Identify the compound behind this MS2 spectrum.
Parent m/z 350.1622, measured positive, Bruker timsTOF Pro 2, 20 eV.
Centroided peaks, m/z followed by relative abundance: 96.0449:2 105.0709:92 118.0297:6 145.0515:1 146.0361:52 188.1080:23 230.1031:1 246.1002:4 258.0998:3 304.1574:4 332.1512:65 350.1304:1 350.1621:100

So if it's [M+H]+, the molecule itself is 350.1622 - 1.0073 = 349.1549 Da.
53 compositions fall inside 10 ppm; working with C19H19N5O2 (+3.0 ppm; RDBE 13).
Consistent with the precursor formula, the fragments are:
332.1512 C19H18N5O+, loss of water (H2O)
304.1574 C18H18N5+, loss of CH2O2
246.1002 C11H12N5O2+, loss of C8H8
188.1080 C12H14NO+, loss of C7H6N4O
146.0361 C7H4N3O+, loss of C12H16N2O
105.0709 C8H9+, loss of C11H11N5O2
Fragment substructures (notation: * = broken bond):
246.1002 *N1CCC(NC(=O)c2ccc3[nH]nnc3c2)C1=O
188.1080 *C1CCN(Cc2ccc(C)cc2)C1=O
146.0361 *C(=O)c1ccc2[nH]nnc2c1
105.0709 *Cc1ccc(C)cc1
Best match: Cc1ccc(CN2CCC(NC(=O)c3ccc4[nH]nnc4c3)C2=O)cc1 [C19H19N5O2]
